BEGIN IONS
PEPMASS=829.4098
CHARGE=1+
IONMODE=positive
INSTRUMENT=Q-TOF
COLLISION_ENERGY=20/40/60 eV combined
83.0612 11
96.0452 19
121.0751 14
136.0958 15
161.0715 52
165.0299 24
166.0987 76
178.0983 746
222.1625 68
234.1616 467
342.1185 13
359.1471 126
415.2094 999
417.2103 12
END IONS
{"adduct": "[2M+H]+", "formula": "C20H26N6O4", "smiles": "n1cc(C2C(CNC(=O)c3cc([N+](=O)[O-])cnc3C)CC(=O)N2C(C)(C)C)cn1C"}
